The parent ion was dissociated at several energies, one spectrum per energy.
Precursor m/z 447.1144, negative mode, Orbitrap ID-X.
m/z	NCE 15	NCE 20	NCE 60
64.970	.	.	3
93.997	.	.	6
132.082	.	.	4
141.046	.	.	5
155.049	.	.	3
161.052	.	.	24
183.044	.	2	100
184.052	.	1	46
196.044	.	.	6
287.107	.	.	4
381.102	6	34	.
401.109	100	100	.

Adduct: [M+HCOO]-
Formula: C19H19FN4O3S
Smiles: CNS(=O)(=O)c1cccc(C(C)NC(=O)c2cn[nH]c2-c2ccccc2F)c1
